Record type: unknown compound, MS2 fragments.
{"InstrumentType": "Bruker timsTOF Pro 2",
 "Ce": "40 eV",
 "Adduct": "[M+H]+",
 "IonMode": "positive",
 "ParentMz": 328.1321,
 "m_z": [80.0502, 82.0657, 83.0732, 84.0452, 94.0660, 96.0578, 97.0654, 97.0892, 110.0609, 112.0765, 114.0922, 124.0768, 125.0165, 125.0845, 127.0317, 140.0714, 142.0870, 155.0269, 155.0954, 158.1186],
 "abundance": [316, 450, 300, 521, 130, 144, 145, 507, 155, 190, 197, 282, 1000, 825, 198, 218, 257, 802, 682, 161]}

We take [M+H]+, so the intact neutral weighs 328.1321 - 1.0073 = 327.1248 Da.
Taking C16H22ClNO4 from the 51 candidates at 10 ppm (+3.3 ppm error, RDBE 6).
How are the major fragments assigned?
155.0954 C8H13NO2+, loss of C8H10ClO2
155.0269 C8H8ClO+, loss of C8H15NO3
125.0845 C7H11NO+, loss of C9H12ClO3
125.0165 C7H6Cl+, loss of C9H17NO4; chlorobenzyl
97.0892 C6H11N+, loss of C10H12ClO4
84.0452 C4H6NO+, loss of C12H17ClO3
83.0732 C5H9N+, loss of C11H14ClO4
82.0657 C5H8N+, loss of C11H15ClO4
80.0502 C5H6N+, loss of C11H17ClO4
Cleavage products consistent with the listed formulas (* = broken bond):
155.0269 *COc1cccc(Cl)c1C
125.0165 *c1cccc(Cl)c1C
Identified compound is 2-(3-chloro-2-methylphenoxy)-1-[(2S,4R)-4-methoxy-2-(methoxymethyl)pyrrolidin-1-yl]ethan-1-one; C16H22ClNO4; COCC1CC(OC)CN1C(=O)COc1cccc(Cl)c1C
Why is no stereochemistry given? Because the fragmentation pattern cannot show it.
